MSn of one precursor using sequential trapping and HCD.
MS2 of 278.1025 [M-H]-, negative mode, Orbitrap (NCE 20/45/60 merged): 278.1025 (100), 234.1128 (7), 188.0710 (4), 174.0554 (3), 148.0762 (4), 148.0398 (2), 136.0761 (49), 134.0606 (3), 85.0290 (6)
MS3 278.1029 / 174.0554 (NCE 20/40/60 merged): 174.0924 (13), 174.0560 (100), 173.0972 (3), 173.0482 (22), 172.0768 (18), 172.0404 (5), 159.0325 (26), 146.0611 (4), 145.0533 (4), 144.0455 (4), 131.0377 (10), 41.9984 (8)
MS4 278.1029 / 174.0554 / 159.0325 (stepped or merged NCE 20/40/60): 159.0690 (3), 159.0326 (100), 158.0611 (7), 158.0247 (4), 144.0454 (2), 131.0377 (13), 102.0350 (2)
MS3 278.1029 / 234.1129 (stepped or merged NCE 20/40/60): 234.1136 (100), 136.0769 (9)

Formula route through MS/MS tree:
C14H16NO5-, minus C4H8O3 gives C10H8NO2-, minus CH3 gives C9H5NO2-
C14H16NO5-, minus CO2 gives C13H16NO3-
Neutral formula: C14H17NO5
Structural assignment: Cc1ccc(NC(=O)C2CCC(C(=O)O)O2)c(C)c1O
